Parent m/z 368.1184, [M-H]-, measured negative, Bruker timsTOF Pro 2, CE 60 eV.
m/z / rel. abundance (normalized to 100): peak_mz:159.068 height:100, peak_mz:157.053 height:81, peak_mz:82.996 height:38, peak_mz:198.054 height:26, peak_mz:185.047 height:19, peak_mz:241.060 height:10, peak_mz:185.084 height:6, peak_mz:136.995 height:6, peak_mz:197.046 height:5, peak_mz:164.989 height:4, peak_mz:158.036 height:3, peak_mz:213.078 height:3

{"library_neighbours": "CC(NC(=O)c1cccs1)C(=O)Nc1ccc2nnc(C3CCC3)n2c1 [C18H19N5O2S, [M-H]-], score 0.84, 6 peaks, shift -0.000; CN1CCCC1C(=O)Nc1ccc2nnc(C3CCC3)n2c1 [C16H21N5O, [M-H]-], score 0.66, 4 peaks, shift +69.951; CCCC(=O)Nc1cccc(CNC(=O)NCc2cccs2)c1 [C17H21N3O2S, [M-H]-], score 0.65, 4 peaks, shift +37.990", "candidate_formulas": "C18H19N5O2S (-0.7 ppm), C10H18ClF2N9O2 (+4.5 ppm), C15H18ClF2N7 (-6.4 ppm), C13H22F6NO2P (-9.6 ppm); 90 CHNOPSFCl formulas within 10 ppm", "formula": "C18H19N5O2S", "groups": "amide, pyridine, thiophene", "smiles": "CN(CC(=O)Nc1ccc2nnc(C3CCC3)n2c1)C(=O)c1cccs1", "name": "N-{3-cyclobutyl-[1,2,4]triazolo[4,3-a]pyridin-6-yl}-2-[N-methyl-1-(thiophen-2-yl)formamido]acetamide"}
